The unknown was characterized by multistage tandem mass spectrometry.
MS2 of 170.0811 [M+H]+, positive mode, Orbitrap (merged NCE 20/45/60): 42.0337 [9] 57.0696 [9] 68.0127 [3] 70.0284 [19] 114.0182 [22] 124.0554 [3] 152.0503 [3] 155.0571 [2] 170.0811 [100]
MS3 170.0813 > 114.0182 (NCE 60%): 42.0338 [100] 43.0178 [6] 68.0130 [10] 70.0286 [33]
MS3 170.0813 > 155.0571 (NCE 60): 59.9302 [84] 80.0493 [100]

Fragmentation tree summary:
C8H12NO3+ -(C4H8)-> C4H4NO3+
C8H12NO3+ -(CH3)-> C7H9NO3+
{"formula": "C8H11NO3", "smiles": "CC(C)(C)c1ocnc1C(=O)O", "name": "5-tert-butyl-1,3-oxazole-4-carboxylic acid"}
